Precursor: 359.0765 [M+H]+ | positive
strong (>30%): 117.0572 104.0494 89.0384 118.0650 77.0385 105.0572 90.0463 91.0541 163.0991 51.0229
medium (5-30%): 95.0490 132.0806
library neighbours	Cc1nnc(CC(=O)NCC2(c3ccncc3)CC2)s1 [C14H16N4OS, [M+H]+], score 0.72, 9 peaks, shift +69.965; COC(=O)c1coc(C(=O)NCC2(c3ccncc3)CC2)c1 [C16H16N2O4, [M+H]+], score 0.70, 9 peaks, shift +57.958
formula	C16H14ClF3N2O2
fragments	163.0991 C10H13NO+, 118.0650 C8H8N+, 117.0572 C8H7N+, 105.0572 C7H7N+, 104.0494 C7H6N+, 90.0463 C7H6+, 89.0384 C7H5+, 77.0385 C6H5+
diagnostic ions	77.0385 = phenyl
rdbe	9
smiles	FC(F)(F)c1cnc(Oc2ccc(N3CCOCC3)cc2)c(Cl)c1
name	4-(4-{[3-chloro-5-(trifluoromethyl)-2-pyridinyl]oxy}phenyl)morpholine
instrument	Orbitrap ID-X, MSn scans merged into one pseudo-MS2
collision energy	merged NCE 20/40/45/60
